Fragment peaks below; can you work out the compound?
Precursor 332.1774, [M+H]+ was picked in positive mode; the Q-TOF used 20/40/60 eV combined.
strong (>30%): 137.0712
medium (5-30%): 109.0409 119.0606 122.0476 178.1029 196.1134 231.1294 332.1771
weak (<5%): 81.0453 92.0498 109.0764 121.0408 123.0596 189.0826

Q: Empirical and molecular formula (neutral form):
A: C18H22FN3O2
Q: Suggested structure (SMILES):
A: CC1CN(C(=O)c2cn[nH]c2C(C)C)CC(c2ccc(F)cc2)O1
Q: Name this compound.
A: 2-(4-fluorophenyl)-6-methyl-4-[5-(propan-2-yl)-1H-pyrazole-4-carbonyl]morpholine
